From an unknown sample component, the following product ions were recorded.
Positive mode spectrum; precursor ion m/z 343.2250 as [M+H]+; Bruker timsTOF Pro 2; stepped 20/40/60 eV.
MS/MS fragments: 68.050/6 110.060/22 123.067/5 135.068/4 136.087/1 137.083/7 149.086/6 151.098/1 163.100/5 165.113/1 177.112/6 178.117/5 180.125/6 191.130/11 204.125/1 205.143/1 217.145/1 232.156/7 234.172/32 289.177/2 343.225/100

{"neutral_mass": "342.2168", "precursor_ion": "C18H27N6O+", "fragments": "234.172 C12H20N5+, 232.156 C12H18N5+, 191.130 C10H15N4+, 137.083 C6H9N4+, 110.060 C6H8NO+", "formula": "C18H26N6O", "rdbe": "9", "smiles": "C1CN(c2cc(NCC3CC3)ncn2)CCN1Cc1c(C)noc1C"}
